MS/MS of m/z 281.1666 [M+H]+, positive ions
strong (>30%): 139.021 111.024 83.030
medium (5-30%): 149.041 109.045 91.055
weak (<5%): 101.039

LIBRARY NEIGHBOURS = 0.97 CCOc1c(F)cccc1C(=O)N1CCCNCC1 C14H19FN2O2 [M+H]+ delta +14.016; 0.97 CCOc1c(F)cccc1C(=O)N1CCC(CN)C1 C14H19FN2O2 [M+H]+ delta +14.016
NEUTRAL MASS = 280.1587
FORMULA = C15H21FN2O2
DIAGNOSTIC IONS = 109.045 = fluorobenzyl
SMILES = CC1CN(C(=O)c2cccc(F)c2OCC)CC(C)N1
INSTRUMENT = Bruker timsTOF Pro 2
COLLISION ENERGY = 60 eV
CCS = 162.0
